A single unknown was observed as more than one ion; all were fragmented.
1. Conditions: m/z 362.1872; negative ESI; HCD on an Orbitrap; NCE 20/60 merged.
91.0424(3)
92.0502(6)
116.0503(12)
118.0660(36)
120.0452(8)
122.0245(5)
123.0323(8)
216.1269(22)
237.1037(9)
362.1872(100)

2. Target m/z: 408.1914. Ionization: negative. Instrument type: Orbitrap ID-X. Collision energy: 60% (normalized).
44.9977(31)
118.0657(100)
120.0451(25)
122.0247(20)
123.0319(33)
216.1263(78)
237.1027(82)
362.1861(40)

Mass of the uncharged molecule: 363.1945 from 362.1872 as [M-H]-, 363.1932 from 408.1914 as [M+HCOO]-.
FORMULA: C22H25N3O2
FRAGMENTS: from the [M+HCOO]- precursor, 362.1861 C22H24N3O2-, 237.1027 C15H13N2O-, 216.1263 C13H16N2O-, 120.0451 C7H6NO-, 118.0657 C8H8N-
SMILES: O=C(CCC1CCNC1)Nc1ccc(C(=O)N2CCc3ccccc32)cc1
